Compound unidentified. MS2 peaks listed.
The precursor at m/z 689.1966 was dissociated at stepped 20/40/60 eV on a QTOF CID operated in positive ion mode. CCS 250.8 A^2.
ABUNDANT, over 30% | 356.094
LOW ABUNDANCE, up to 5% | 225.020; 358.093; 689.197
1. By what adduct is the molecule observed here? [2M+Na]+
2. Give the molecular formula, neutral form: C17H19NO4S
3. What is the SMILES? COc1ccc(S(=O)(=O)N2c3ccccc3CC2C)c(OC)c1
